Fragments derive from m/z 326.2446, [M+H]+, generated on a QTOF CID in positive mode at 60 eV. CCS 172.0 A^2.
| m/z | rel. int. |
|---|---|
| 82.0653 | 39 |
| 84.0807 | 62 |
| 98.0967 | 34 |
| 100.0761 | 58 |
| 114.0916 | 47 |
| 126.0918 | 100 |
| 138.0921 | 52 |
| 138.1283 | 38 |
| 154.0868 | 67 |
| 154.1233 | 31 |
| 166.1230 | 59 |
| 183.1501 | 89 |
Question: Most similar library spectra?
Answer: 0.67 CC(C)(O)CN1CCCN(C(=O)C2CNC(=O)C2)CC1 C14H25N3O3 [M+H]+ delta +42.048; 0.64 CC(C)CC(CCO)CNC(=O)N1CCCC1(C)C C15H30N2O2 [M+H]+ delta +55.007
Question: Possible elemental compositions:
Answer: C17H31N3O3 (+2.4 ppm), C17H34ClF2N (+7.8 ppm), C12H29F2N7O (-8.7 ppm); 13 CHNOPSFCl formulas within 10 ppm
Question: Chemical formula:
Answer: C17H31N3O3
Question: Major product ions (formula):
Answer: 183.1501 C10H19N2O+, 166.1230 C10H16NO+, 154.0868 C8H12NO2+, 126.0918 C7H12NO+, 84.0807 C5H10N+
Question: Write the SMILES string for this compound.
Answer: CN(CCN1CCOC(C)(C)C1)C(=O)CC1CCCCNC1=O
